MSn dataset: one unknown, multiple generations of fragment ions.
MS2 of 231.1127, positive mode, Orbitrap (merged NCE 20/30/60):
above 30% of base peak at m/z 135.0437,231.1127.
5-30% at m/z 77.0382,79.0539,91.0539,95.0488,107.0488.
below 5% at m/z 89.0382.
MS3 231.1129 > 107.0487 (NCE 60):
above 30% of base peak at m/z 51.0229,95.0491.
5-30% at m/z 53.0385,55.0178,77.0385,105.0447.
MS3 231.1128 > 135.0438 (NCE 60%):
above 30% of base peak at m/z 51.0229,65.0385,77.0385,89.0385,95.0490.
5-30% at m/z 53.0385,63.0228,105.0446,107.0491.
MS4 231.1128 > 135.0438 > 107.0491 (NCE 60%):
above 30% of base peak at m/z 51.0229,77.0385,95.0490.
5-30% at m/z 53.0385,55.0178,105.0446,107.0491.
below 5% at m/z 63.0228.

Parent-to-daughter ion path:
C13H15N2O2+ -(C6H8N2O)-> C7H7O+
C13H15N2O2+ -(C5H8N2)-> C8H7O2+ -(CO)-> C7H7O+
Precursor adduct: [M+H]+. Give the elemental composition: C13H14N2O2. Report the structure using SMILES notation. Cc1cc(C)n(Cc2cccc(C(=O)O)c2)n1.
